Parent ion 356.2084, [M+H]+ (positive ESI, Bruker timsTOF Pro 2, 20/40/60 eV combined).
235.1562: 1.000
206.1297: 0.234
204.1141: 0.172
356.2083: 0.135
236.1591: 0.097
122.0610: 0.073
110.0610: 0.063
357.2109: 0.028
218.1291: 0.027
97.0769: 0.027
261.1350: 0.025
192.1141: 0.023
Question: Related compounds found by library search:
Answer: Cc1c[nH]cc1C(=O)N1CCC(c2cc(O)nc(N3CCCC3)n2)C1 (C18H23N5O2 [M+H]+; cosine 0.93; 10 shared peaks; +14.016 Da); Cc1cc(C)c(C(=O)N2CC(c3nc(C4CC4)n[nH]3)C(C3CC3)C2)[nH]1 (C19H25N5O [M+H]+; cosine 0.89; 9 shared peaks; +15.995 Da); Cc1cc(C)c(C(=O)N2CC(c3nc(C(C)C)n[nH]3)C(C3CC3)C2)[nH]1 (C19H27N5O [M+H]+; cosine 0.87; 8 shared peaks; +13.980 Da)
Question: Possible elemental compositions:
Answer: C19H25N5O2 (+0.8 ppm), C16H34FNO2S2 (-1.1 ppm), C14H26ClN9 (+3.2 ppm), C12H30N5O5P (+7.5 ppm), C15H31ClFN3O3 (-7.5 ppm); 32 CHNOPSFCl formulas within 10 ppm
Question: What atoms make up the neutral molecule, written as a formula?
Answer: C19H25N5O2
Question: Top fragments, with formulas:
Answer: 235.1562 C12H19N4O+, 206.1297 C11H16N3O+, 204.1141 C11H14N3O+, 122.0610 C7H8NO+, 110.0610 C6H8NO+
Question: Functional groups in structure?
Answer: amide, pyrrolidine, pyrimidine
Question: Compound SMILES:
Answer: Cc1cc(C)c(C(=O)N2CCC(c3cc(O)nc(N4CCCC4)n3)C2)[nH]1
